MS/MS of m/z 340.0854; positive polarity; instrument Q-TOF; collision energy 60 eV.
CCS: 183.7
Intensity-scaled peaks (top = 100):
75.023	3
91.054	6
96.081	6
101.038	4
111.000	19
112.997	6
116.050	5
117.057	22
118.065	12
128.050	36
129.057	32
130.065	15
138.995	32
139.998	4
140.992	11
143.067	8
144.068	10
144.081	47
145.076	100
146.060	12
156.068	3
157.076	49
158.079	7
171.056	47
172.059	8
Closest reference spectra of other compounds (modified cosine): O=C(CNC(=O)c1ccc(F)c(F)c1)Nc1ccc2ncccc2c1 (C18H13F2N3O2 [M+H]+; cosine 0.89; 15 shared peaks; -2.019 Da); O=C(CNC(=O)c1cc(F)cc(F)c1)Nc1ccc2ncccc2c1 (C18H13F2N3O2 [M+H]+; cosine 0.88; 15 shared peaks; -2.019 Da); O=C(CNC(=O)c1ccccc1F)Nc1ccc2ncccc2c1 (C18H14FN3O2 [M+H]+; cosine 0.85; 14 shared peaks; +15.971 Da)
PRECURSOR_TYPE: [M+H]+
If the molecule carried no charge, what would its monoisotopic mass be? 339.0775
Which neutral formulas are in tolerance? C11H14ClN9S (0.0 ppm), C18H14ClN3O2 (+2.0 ppm), C10H18ClF4N3OS (-4.1 ppm), C12H16ClF2N3O4 (-4.8 ppm); 92 CHNOPSFCl formulas within 10 ppm
Anyone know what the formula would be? C18H14ClN3O2
Tentative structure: c1cc2ncccc2cc1NC(=O)CNC(=O)c1ccccc1Cl
